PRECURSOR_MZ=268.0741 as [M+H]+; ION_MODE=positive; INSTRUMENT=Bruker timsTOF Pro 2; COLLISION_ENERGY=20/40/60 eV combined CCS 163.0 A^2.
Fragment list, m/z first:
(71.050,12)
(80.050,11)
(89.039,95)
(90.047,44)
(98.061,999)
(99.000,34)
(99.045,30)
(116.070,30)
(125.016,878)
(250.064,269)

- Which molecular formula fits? C13H14ClNO3
- Groups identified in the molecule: carboxylic acid, amide, benzene ring, aryl chloride
- Putative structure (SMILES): O=C(Cc1cccc(Cl)c1)NC1CC(C(=O)O)C1
- What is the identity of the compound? (1s,3s)-3-[2-(3-chlorophenyl)acetamido]cyclobutane-1-carboxylic acid
